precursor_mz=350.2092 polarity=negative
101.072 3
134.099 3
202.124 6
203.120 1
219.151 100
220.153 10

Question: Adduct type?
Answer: [M+HCOO]-
Question: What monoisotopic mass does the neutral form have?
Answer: 305.2103
Question: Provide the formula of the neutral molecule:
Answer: C17H27N3O2
Question: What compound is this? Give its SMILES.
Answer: CCCNC(=O)NC(C)(C)C(=O)NCCCc1ccccc1
Question: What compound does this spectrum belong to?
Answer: 2-methyl-N-(3-phenylpropyl)-2-[(propylcarbamoyl)amino]propanamide
Question: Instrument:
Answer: Bruker timsTOF Pro 2
Question: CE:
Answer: 40 eV
Question: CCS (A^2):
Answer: 186.4
